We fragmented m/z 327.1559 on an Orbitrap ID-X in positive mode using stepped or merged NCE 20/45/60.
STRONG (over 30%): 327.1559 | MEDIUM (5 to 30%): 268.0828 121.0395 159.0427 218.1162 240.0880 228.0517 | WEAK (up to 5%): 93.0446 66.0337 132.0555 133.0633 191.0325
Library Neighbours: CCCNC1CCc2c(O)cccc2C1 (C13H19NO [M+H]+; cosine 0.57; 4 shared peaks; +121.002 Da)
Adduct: [M+H]+
Formula: C16H18N6O2
Fragments: 268.0828 C13H10N5O2+; 218.1162 C11H14N4O+; 159.0427 C8H5N3O+
Name: 2-[7-(3-CYCLOPROPYL-1,2,4-OXADIAZOL-5-YL)-[1,2,4]TRIAZOLO[4,3-A]PYRIDIN-3-YL]-N-(PROPAN-2-YL)ACETAMIDE
Smiles: C1CC1c1noc(-c2ccn3c(CC(=O)NC(C)C)nnc3c2)n1
